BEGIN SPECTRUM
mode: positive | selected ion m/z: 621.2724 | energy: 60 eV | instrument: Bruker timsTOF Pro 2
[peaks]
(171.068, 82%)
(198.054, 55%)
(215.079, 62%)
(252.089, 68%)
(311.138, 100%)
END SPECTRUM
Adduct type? [2M+H]+. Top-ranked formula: C18H18N2O3. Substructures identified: amide, alcohol, benzene ring, pyridine. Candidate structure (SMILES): O=C(NC1CC12CC(O)C2)c1ccc(=O)n(-c2ccccc2)c1.
